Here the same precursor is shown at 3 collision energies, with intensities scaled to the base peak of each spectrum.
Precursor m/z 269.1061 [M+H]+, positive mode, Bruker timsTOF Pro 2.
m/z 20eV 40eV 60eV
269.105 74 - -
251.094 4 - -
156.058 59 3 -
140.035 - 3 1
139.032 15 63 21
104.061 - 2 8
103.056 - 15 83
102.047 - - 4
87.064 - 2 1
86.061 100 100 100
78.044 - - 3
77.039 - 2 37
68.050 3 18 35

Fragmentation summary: 156.058 C8H11ClN+, 139.032 C8H8Cl+, 103.056 C8H7+, 86.061 C4H8NO+, 77.039 C6H5+, 68.050 C4H6N+. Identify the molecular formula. C13H17ClN2O2. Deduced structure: c1(Cl)ccccc1CCNC(=O)C1CC(O)CN1.
